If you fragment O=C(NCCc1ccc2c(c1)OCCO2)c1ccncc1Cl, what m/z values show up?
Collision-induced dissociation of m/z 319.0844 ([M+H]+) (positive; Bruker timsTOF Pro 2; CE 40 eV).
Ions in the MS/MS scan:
mz,intensity
78.034,230
91.055,182
113.003,330
114.011,999
149.060,275
157.017,355
163.076,449
Ion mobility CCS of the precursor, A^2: 176.1
